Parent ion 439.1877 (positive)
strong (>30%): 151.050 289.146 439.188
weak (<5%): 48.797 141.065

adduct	[M+H]+
neutral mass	438.1816
formula	C22H23FN6O3
precursor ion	C22H24FN6O3+
groups	amide; methoxy; benzene ring; piperazine; pyrimidine; aryl fluoride
smiles	COc1ccc(-c2ncnc(N3CCN(C(=O)Cn4cnc(C)cc4=O)CC3)c2F)cc1
instrument	Orbitrap ID-X
collision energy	NCE 20
